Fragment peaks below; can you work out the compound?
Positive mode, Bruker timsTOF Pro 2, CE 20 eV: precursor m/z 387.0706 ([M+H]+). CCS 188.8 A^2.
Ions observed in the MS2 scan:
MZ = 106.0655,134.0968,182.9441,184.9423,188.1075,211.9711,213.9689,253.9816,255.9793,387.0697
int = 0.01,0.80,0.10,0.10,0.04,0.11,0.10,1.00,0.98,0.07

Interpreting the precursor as [M+H]+ gives M = 387.0706 - 1.0073, i.e. 386.0633 Da.
The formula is C19H19BrN2O2 (+0.9 ppm, RDBE 11).
Product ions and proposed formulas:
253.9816 C10H9BrNO2+, loss of C9H11N
211.9711 C8H7BrNO+, loss of C11H13NO
188.1075 C12H14NO+, loss of C7H6BrNO
182.9441 C7H4BrO+, loss of C12H16N2O
134.0968 C9H12N+, loss of C10H8BrNO2
Annotation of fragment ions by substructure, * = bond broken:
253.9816 *C(=O)CCNC(=O)c1ccc(Br)cc1
211.9711 *CNC(=O)c1ccc(Br)cc1
188.1075 *CCC(=O)N1CCCc2ccccc21
182.9441 *C(=O)c1ccc(Br)cc1
This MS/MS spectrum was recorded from O=C(CCNC(=O)c1ccc(Br)cc1)N1CCCc2ccccc21, which has the formula C19H19BrN2O2.
